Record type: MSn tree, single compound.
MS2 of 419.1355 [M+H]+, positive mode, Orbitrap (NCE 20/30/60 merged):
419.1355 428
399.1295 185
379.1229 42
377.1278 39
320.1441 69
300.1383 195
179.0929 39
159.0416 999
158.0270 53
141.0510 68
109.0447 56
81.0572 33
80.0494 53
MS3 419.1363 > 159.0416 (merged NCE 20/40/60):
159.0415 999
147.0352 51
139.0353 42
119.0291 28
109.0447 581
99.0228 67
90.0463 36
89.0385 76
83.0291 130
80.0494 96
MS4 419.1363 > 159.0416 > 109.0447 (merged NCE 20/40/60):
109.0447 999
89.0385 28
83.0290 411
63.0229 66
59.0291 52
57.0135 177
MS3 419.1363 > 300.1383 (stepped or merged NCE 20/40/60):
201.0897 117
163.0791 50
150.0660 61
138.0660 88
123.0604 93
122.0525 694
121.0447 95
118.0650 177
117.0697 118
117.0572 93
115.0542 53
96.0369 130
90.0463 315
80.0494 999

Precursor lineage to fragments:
C17H22F3N4O3S+ -(C9H16N4O3S)-> C8H6F3+ -(CF2)-> C7H6F+
Formula: C17H21F3N4O3S
Smiles: c1c(Cn2nc(C3CCN(S(C)(=O)=O)CC3)n(C)c2=O)cccc1C(F)(F)F
